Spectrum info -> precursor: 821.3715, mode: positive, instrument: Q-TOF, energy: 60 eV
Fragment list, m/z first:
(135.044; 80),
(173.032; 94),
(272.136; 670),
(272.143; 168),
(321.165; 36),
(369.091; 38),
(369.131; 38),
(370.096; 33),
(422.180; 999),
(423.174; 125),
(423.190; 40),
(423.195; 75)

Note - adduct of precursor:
[2M+Na]+
Candidate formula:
C20H25N5O4
Enter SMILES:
CCOC(=O)c1ccc(N2CCCN(C(=O)Nc3cccnc3OC)CC2)nc1
